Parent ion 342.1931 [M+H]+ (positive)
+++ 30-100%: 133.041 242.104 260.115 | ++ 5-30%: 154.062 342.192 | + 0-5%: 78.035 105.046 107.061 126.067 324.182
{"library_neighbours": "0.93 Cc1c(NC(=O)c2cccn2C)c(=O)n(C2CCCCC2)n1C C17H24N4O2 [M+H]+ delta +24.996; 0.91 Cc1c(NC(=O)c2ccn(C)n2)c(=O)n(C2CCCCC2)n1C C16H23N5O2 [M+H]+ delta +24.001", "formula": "C18H23N5O2", "fragments": "324.182 C18H22N5O+; 260.115 C12H14N5O2+; 242.104 C12H12N5O+; 154.062 C6H8N3O2+; 133.041 C7H5N2O+; 126.067 C5H8N3O+; 105.046 C6H5N2+; 78.035 C5H4N+", "smiles": "Cc1c(NC(=O)c2ccc(C#N)n2C)c(=O)n(C2CCCCC2)n1C", "instrument": "Bruker timsTOF Pro 2", "collision_energy": "stepped 20/40/60 eV", "ccs": "190.0"}
